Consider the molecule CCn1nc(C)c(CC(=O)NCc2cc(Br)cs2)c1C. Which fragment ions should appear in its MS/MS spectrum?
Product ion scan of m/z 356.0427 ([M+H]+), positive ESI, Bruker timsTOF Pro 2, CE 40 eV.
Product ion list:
#1 109.0765 (11)
#2 123.0918 (3)
#3 137.1079 (32)
#4 165.1028 (4)
#5 174.9217 (100)
#6 356.0438 (4)
Ion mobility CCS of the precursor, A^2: 178.6
